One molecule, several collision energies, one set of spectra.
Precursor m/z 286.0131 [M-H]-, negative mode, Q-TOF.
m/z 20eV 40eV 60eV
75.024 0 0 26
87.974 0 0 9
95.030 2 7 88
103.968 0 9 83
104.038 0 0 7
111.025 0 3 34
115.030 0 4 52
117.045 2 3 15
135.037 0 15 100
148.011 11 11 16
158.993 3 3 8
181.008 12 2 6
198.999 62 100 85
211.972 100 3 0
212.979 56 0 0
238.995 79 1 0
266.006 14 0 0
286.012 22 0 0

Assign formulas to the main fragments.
266.006 C10H8N3O2S2-, 238.995 C9H7N2O2S2-, 95.030 C6H4F-, 75.024 C6H3-
What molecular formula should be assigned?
C10H10FN3O2S2
Identify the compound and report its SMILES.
CCc1nnc(NS(=O)(=O)c2ccccc2F)s1
Name:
N-(5-ethyl-1,3,4-thiadiazol-2-yl)-2-fluorobenzene-1-sulfonamide
